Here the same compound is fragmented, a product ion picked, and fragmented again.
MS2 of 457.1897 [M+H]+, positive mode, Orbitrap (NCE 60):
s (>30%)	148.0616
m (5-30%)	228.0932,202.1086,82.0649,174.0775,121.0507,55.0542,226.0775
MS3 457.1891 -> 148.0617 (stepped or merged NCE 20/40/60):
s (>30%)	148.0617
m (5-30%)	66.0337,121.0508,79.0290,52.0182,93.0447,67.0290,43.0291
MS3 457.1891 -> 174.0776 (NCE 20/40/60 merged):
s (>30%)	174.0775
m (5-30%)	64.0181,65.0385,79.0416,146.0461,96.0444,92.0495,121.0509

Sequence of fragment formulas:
C24H22FN8O+ -(C18H16FN3O)-> C6H6N5+
C24H22FN8O+ -(C16H14FN3O)-> C8H8N5+
Question: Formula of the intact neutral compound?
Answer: C24H21FN8O
Question: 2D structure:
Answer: c1(-c2nc3ccc(NC(=O)C4CCN(c5ccc6nncn6n5)CC4)cc3[nH]2)cccc(F)c1
